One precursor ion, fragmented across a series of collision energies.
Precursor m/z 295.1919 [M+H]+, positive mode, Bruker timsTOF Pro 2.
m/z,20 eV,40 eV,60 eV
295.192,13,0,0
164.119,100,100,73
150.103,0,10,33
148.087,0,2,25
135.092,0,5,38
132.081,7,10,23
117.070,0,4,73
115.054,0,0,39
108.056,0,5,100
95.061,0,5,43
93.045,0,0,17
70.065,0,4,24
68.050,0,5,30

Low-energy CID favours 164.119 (C9H14N3+), whereas high-energy CID favours 108.056 (C5H6N3+).
fragments: 164.119 C9H14N3+; 150.103 C8H12N3+; 148.087 C8H10N3+; 132.081 C9H10N+; 117.070 C9H9+; 115.054 C9H7+; 108.056 C5H6N3+; 95.061 C5H7N2+
formula: C18H22N4
smiles: c1ccc2c(c1)CCC2NCc1cnc(N2CCCC2)nc1
